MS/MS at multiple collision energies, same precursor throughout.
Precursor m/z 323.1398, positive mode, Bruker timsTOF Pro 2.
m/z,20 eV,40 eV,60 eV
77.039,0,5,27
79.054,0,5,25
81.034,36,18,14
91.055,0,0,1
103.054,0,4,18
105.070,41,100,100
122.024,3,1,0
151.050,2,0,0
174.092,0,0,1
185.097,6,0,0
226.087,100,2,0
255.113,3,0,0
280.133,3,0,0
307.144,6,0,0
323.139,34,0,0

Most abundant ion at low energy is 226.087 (C14H12NO2+); at high energy it is 105.070 (C8H9+).
- Determine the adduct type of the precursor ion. [M+H]+
- Can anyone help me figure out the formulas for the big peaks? 226.087 C14H12NO2+, 105.070 C8H9+, 103.054 C8H7+, 81.034 C5H5O+, 79.054 C6H7+, 77.039 C6H5+
- Composition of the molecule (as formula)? C19H18N2O3
- Give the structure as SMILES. Cc1cccc(Cn2cccc(C(=O)NCc3ccoc3)c2=O)c1
